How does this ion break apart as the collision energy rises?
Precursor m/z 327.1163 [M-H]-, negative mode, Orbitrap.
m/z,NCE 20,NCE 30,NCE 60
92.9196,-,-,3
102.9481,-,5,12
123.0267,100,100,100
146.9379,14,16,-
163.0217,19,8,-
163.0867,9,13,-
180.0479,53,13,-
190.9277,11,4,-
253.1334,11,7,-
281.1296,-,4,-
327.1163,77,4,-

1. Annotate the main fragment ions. 180.0479 C9H10NOS-; 163.0867 C9H11N2O-; 163.0217 C9H7OS-; 123.0267 C7H7S-
2. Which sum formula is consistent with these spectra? C18H20N2O2S
3. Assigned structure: COc1cc(C=NNC(=O)CSc2ccccc2C)ccc1C
